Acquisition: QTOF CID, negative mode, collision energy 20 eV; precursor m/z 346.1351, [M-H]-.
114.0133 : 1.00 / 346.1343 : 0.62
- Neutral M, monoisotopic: 347.1416
- Candidate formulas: C16H21N5O2S (+2.2 ppm), C14H23FN3O4P (+3.9 ppm), C15H25NO6S (+6.1 ppm), C14H20F3N5S (+9.3 ppm); 64 CHNOPSFCl formulas within 10 ppm
- Which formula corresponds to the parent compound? C16H21N5O2S
- Interpreted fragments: 114.0133 C3H4N3S-
- Which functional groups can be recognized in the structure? tertiary amine, urea, benzene ring, morpholine
- Identity: 3-(5-methyl-1,3,4-thiadiazol-2-yl)-1-[2-(morpholin-4-yl)-2-phenylethyl]urea
- Structure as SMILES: Cc1nnc(NC(=O)NCC(c2ccccc2)N2CCOCC2)s1
